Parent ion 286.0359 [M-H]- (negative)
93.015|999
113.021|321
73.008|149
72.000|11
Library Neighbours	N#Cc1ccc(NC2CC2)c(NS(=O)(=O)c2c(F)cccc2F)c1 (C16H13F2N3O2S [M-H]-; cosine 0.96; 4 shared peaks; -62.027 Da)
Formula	C12H11F2NO3S
Fragments	113.021 C6H3F2-, 93.015 C6H2F-, 73.008 C6H-
Groups	carboxylic acid; amide; thioether; benzene ring; aryl fluoride
Smiles	O=C(NC1(C(=O)O)CCSC1)c1cc(F)ccc1F
Instrument	Bruker timsTOF Pro 2
Collision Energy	60 eV
Ccs	161.8
